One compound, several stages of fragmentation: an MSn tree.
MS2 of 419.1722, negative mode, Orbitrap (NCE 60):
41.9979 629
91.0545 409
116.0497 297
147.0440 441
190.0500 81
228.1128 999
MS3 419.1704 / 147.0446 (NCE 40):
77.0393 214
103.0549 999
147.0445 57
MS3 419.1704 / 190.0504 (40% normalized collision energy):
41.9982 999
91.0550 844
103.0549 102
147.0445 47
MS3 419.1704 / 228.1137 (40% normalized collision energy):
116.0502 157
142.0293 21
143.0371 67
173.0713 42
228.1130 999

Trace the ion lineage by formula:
C23H23N4O4-, minus C14H16N4O2 gives C9H7O2-
C23H23N4O4-, minus C13H15N3O gives C10H8NO3-
C23H23N4O4-, minus C10H9NO3 gives C13H14N3O-
Adduct	[M-H]-
Formula	C23H24N4O4
Smiles	O=C(O)C(Cc1ccccc1)NC(=O)N1CCN(C(=O)c2c[nH]c3ccccc23)CC1
